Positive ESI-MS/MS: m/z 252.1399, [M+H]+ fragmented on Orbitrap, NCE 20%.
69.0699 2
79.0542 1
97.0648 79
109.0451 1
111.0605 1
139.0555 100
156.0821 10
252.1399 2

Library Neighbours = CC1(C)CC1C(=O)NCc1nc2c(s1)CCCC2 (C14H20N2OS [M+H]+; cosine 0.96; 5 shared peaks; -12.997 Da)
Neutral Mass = 251.1322
Formula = C14H18FNO2
Fragments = 156.0821 C8H11FNO+; 139.0555 C8H8FO+; 97.0648 C6H9O+
Smiles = COc1ccc(F)cc1CNC(=O)C1CC1(C)C
